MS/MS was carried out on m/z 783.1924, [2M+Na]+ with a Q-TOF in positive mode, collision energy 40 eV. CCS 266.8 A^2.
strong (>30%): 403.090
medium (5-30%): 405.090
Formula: C18H18F2N2O3S
